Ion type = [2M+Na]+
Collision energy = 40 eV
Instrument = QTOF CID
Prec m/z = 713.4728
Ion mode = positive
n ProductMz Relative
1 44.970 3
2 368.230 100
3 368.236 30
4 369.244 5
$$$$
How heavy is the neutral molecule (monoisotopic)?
345.2416
What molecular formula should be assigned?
C20H31N3O2
Label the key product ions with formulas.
368.230 C20H31N3NaO2+
